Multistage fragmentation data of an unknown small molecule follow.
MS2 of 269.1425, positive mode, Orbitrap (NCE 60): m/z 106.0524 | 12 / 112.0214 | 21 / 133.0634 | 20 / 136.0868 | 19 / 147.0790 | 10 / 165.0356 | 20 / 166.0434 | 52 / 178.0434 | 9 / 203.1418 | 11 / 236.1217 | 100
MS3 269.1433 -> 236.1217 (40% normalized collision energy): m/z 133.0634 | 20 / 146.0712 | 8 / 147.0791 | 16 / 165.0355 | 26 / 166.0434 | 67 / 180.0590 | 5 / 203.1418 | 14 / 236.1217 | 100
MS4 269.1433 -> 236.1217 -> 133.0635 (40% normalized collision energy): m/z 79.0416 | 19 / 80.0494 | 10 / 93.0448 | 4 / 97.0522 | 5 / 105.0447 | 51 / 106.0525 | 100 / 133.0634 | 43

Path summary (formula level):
C12H21N4OS+ -(H3NO)-> C12H18N3S+ -(C5H11S)-> C7H7N3+
Adduct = [M+H]+
Formula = C12H20N4OS
Smiles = C1Cc2ncnc(NCCC(C)C)c2S(=N)(=O)C1
Name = 5-imino-4-[(3-methylbutyl)amino]-6H,7H,8H-5lambda6-thiopyrano[3,2-d]pyrimidin-5-one
